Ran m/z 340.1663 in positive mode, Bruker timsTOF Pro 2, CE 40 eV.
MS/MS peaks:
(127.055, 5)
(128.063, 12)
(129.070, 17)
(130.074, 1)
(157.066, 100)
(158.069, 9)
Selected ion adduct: [M+H]+. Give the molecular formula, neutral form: C19H21N3O3. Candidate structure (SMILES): Cc1nnc(C2CN(C(=O)c3ccc4c(c3)CCC=C4)CC(C)O2)o1.
